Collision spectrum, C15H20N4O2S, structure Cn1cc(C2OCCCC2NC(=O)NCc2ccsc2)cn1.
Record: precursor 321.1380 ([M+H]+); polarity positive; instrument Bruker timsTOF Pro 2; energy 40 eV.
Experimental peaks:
[83.0494, 5] (C5H7O+)
[83.0607, 5] (C4H7N2+)
[95.0607, 58] (C5H7N2+)
[97.0110, 19] (C5H5S+)
[109.0765, 10] (C6H9N2+)
[121.0766, 5] (C7H9N2+)
[123.0564, 4] (C6H7N2O+)
[135.0922, 5] (C8H11N2+)
[137.0716, 27] (C7H9N2O+)
[147.0920, 5] (C9H11N2+)
[164.1186, 7] (C9H14N3+)
[165.1029, 100] (C9H13N2O+)
